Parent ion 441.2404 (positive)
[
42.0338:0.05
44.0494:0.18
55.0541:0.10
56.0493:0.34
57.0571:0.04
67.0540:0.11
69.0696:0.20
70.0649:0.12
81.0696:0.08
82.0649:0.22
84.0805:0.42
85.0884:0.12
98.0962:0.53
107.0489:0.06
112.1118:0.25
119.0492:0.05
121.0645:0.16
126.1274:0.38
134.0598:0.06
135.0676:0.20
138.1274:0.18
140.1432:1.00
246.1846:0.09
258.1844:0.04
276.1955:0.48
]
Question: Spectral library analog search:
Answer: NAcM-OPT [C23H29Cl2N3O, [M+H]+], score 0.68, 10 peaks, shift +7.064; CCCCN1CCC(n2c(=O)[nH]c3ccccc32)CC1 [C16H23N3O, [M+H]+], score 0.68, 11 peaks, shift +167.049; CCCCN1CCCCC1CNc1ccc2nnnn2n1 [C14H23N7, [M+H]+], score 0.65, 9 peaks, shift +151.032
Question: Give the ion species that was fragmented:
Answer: [M+H]+
Question: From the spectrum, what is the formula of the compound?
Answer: C22H36N2O5S
Question: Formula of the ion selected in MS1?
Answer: C22H37N2O5S+
Question: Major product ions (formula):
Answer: 276.1955 C17H26NO2+; 140.1432 C9H18N+; 98.0962 C6H12N+
Question: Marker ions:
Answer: 84.0805 = tetrahydropyridinium (piperidine type)
Question: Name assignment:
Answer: tirofiban
Question: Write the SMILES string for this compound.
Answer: C1CNCCC1CCCCOc1ccc(CC(NS(=O)(=O)CCCC)C(=O)O)cc1
Question: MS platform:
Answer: Orbitrap ID-X
Question: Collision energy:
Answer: 60% (normalized)
